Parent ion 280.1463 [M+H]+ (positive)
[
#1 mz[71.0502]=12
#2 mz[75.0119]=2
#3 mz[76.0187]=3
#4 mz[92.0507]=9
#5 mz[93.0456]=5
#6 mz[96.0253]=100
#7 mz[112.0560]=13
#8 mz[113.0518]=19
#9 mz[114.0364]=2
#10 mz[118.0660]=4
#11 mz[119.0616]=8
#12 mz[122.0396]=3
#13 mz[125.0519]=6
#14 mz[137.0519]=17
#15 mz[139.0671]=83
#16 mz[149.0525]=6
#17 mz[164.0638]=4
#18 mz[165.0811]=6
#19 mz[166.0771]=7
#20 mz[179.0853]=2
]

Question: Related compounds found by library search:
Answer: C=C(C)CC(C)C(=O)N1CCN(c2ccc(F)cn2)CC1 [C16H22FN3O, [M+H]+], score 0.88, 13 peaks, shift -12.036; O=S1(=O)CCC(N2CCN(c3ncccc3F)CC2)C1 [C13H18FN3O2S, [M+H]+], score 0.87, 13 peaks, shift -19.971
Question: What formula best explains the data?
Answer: C14H18FN3O2
Question: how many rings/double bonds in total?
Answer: 7
Question: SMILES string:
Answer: O=C(C1CCCO1)N1CCN(c2cccc(F)n2)CC1
Question: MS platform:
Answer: Bruker timsTOF Pro 2
Question: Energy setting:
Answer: 60 eV
Question: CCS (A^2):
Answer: 162.6
